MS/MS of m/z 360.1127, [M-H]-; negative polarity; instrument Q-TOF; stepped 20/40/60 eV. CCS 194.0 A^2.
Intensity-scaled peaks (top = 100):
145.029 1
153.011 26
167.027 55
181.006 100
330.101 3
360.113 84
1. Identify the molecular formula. C18H20ClN3O3
2. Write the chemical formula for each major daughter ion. 181.006 C9H6ClO2-, 167.027 C9H8ClO-, 153.011 C8H6ClO-
3. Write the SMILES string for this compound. O=C(Nc1cnn(CC2CCCO2)c1)C1COc2ccc(Cl)cc2C1
